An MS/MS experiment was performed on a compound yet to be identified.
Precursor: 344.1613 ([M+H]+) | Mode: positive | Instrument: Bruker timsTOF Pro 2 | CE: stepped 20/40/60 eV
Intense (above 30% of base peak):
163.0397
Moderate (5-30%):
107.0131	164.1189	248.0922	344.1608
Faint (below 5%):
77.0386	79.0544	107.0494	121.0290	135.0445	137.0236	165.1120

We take [M+H]+, so the intact neutral weighs 344.1613 - 1.0073 = 343.1540 Da.
Q: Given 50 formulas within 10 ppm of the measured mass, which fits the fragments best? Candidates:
C11H21N9O2S +0.4 ppm, 100%
C18H21N3O4 +2.4 ppm, 100%
C13H22ClN7O2 +4.9 ppm, 100%
Parsimony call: C18H21N3O4 (+2.4 ppm, RDBE 10) beats C11H21N9O2S, which covers the fragments equally but needs more heteroatom kinds.
Working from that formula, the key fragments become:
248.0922 C13H14NO4+, loss of C5H8N2
164.1189 C9H14N3+, loss of C9H8O4
163.0397 C9H7O3+, loss of C9H15N3O
135.0445 C8H7O2+, loss of C10H15N3O2
107.0494 C7H7O+, loss of C11H15N3O3
107.0131 C6H3O2+, loss of C12H19N3O2
77.0386 C6H5+, loss of C12H17N3O4; phenyl
Answer: N-[(2R,3S)-2-(1,3-dimethyl-1H-pyrazol-4-yl)oxolan-3-yl]-2,3-dihydro-1,4-benzodioxine-5-carboxamide; C18H21N3O4; Cc1nn(C)cc1C1OCCC1NC(=O)c1cccc2c1OCCO2
